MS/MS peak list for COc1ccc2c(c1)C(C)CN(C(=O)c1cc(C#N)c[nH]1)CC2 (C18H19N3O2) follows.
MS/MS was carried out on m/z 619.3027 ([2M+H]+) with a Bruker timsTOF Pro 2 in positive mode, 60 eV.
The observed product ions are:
Large [over 30%] at m/z 192.1395.
Medium [5 to 30%] at m/z 175.1137, 135.0808, 119.0249.
